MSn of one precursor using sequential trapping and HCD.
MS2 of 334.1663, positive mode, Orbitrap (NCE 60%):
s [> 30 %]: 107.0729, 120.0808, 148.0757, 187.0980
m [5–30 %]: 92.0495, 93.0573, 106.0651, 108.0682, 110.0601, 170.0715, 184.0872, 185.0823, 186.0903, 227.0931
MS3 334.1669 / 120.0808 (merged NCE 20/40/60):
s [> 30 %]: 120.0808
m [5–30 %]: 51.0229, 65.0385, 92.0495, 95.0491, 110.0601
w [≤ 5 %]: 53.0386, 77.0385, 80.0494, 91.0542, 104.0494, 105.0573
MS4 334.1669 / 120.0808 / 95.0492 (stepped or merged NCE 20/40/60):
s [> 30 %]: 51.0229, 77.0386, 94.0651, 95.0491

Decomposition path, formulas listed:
C19H20N5O+, minus C11H10N4O gives C8H10N+
ADDUCT	[M+H]+
FORMULA	C19H19N5O
SMILES	Cc1cncc(CCC(=O)Nc2ccc(Nc3ncccn3)cc2)c1
